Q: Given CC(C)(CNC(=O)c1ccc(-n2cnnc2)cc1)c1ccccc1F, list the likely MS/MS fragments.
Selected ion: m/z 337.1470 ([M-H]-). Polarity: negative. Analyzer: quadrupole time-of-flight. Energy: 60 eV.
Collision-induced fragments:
68.0254:13[C2H2N3-] 115.0301:7 116.0380:100 130.0663:30[C9H8N-] 144.0569:7[C8H6N3-] 145.0407:5 272.0831:4 274.0993:14 290.1310:2[C18H16N3O-]
